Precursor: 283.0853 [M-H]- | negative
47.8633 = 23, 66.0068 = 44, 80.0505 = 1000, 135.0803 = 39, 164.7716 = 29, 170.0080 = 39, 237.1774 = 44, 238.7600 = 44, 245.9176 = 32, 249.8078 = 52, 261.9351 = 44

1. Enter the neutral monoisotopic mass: 284.0928
2. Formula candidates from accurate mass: C13H17ClN2O3 (-0.7 ppm), C9H15F3N4OS (+2.5 ppm), C10H17FO8 (+6.4 ppm), C12H14F2N4S (+6.5 ppm), C9H13ClN8O (+8.8 ppm); 31 CHNOPSFCl formulas within 10 ppm
3. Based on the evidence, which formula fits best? C13H17ClN2O3
4. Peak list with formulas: 80.0505 C5H6N-
5. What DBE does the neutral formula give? 6
6. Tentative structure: CCOC1CCCN(c2ncc(C(=O)O)cc2Cl)C1
7. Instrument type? Bruker timsTOF Pro 2
8. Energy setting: 60 eV
9. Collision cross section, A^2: 184.7
